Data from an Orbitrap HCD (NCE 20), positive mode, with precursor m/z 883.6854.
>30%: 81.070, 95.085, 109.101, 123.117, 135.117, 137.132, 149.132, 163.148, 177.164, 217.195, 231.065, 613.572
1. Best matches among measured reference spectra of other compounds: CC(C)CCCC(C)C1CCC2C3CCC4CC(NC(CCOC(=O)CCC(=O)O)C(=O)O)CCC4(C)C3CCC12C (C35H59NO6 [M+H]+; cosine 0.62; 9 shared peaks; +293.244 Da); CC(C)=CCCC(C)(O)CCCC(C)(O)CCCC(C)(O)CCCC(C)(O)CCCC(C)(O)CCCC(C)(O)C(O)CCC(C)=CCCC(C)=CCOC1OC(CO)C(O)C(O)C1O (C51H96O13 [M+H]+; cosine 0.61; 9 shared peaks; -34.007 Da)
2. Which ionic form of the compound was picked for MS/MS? [M+H]+
3. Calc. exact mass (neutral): 882.6796
4. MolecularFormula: C51H94O11
5. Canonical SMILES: CC(C)=CCCC(C)(O)CCCC(C)(O)CCCC(C)(O)CCCC(C)(O)CCCC(C)(O)CCCC(C)=CCCC(C)=CCCC(C)=CCOC1OC(CO)C(O)C(O)C1O
